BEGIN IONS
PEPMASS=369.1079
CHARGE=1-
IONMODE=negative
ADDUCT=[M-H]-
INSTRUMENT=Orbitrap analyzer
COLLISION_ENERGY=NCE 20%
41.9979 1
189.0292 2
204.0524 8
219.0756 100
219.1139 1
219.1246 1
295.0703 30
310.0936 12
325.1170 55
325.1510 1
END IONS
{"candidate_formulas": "C12H20F6N2O2S (+0.6 ppm), C10H23ClF3N4O3P (+0.9 ppm), C19H18N2O6 (-3.5 ppm); 66 CHNOPSFCl formulas within 5 ppm", "formula": "C19H18N2O6", "smiles": "COc1ccc(OC)c2[nH]c(C(=O)NC(C(=O)O)c3ccc(O)cc3)cc12"}
